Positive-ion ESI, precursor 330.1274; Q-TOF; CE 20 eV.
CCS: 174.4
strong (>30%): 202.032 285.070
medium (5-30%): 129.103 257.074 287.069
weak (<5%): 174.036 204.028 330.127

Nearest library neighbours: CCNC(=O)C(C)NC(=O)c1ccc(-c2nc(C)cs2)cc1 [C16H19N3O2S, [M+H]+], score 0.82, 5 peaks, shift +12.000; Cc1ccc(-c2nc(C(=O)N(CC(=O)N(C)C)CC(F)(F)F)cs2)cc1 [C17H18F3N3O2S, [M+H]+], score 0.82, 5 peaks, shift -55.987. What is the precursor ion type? [M+H]+. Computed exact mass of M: 329.1198. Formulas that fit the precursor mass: C17H16F5N (-0.5 ppm), C17H19N3O2S (+1.0 ppm), C25H15N (-1.0 ppm), C14H17F6NO (-4.0 ppm), C9H24ClN7S2 (-6.7 ppm); 52 CHNOPSFCl formulas within 10 ppm. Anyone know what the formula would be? C17H19N3O2S. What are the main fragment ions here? 285.070 C15H13N2O2S+; 257.074 C14H13N2OS+; 202.032 C11H8NOS+; 129.103 C6H13N2O+. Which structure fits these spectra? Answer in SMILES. CN(C)C(=O)C1(NC(=O)Cc2nc(-c3ccccc3)cs2)CC1.
